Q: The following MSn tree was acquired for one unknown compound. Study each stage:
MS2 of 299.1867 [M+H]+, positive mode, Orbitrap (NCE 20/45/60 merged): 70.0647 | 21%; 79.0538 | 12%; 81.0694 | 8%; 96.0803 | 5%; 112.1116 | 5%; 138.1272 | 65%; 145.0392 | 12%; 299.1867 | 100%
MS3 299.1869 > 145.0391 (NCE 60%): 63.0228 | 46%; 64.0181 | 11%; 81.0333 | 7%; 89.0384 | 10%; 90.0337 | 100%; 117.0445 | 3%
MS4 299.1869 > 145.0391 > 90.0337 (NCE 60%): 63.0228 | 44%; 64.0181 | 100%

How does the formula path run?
C17H23N4O+ -(C9H18N2)-> C8H5N2O+ -(C2HNO)-> C6H4N+
FORMULA: C17H22N4O
SMILES: CN1C2CCCC1CC(NC(=O)c1n[nH]c3ccccc13)C2
